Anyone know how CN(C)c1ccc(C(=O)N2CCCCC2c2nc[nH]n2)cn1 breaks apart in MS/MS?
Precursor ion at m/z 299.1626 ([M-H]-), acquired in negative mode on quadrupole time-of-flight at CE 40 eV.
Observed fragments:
low abundance (below 5%): 81.0326
less abundant (5-30%): 107.0486, 118.0410 [C6H4N3-], 121.0767 [C7H9N2-], 164.0825 [C8H10N3O-]
abundant (above 30% of base peak): 134.0726 [C7H8N3-]
